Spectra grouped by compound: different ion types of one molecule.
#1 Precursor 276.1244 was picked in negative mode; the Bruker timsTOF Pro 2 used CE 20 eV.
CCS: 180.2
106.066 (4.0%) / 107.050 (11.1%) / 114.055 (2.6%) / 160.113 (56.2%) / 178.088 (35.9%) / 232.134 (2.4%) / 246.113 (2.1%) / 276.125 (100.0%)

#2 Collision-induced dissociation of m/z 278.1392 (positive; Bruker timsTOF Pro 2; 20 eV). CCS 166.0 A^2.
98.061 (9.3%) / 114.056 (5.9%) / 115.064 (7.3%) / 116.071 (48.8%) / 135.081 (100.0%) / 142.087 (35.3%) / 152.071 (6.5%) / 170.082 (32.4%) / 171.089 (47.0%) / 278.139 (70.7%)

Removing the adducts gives 277.1317 from 276.1244 as [M-H]-, 277.1319 from 278.1392 as [M+H]+.
Formula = C15H19NO4
Fragments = from the [M-H]- precursor, 178.088 C10H12NO2-, 160.113 C11H14N-, 107.050 C7H7O-, 106.066 C7H8N-
Name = 1-[2-(3-methylphenoxy)propanoyl]pyrrolidine-3-carboxylic acid
Smiles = Cc1cccc(OC(C)C(=O)N2CCC(C(=O)O)C2)c1
